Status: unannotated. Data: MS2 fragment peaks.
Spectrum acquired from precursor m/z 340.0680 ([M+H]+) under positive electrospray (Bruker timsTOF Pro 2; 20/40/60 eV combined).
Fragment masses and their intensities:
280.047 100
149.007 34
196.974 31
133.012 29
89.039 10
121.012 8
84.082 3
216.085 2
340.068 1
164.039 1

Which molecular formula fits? C15H17NO4S2. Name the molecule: 2-[1-(1-benzothiophene-3-sulfonyl)piperidin-2-yl]acetic acid. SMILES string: O=C(O)CC1CCCCN1S(=O)(=O)c1csc2ccccc12.
